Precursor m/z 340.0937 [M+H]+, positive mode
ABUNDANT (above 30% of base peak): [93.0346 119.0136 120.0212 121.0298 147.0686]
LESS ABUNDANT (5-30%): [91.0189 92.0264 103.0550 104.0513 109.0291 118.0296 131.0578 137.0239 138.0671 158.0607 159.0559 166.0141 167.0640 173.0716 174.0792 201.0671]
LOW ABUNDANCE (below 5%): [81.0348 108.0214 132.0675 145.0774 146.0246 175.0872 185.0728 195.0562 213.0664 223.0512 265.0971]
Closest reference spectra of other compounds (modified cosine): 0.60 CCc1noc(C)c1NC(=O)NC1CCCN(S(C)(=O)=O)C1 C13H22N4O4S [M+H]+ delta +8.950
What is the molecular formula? C17H13N3O5
Label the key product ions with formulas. 121.0298 C7H5O2+; 119.0136 C7H3O2+; 93.0346 C6H5O+
What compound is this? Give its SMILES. Cc1cnc(-c2cccc(NC(=O)c3ccc([N+](=O)[O-])c(O)c3)c2)o1
Instrument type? Bruker timsTOF Pro 2
Which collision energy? 60 eV
CCS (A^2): 187.2
